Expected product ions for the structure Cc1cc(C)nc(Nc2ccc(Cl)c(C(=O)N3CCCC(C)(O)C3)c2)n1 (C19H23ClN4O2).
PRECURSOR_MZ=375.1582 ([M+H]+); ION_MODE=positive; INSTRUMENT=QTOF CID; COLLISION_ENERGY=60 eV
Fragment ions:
167.0256 13
192.0334 16
196.0878 38
197.0952 100
216.0350 9
217.0408 46
231.0565 14
232.0645 88
Ion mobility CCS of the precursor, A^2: 189.9
